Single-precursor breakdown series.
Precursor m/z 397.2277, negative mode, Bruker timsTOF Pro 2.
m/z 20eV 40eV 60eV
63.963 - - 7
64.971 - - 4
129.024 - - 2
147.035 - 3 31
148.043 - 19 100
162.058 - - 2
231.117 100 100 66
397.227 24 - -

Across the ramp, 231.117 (C10H19N2O2S-) is the base peak at the low end and 148.043 (C5H10NO2S-) at the high end.
1. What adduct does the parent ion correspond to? [M-H]-
2. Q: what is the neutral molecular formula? C19H34N4O3S
3. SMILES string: CN1C2CCC1CC(NC(=O)N1CCCC(S(=O)(=O)NC3CCCC3)C1)C2
